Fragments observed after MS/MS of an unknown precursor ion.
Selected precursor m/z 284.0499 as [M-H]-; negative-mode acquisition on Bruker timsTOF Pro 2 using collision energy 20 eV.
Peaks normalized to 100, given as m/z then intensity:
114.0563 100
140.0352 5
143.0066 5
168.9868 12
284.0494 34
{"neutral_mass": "285.0568", "precursor_ion": "C13H12ClFNO3-", "formula": "C13H13ClFNO3", "rdbe": "7", "smiles": "O=C(Cc1ccc(F)cc1Cl)NC1CC(C(=O)O)C1"}
